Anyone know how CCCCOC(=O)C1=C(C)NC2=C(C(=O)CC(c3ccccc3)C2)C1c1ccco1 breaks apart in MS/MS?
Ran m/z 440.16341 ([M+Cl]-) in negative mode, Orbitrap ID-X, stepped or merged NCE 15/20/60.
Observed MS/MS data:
abundant, above 30% of base peak: 404.18661 [C25H26NO4-] | less abundant, 5-30%: 67.01827 [C4H3O-] 336.16036 [C21H22NO3-] 235.09944 99.00806 321.13660 [C20H19NO3-] 234.09175 [C16H12NO-] | low abundance, below 5%: 220.07617 [C15H10NO-] 258.11301 [C15H16NO3-] 236.10721 [C16H14NO-] 218.09695 [C16H12N-] 206.11795 [C12H16NO2-] 302.11844 [C20H16NO2-] 49.00780 [C4H-]
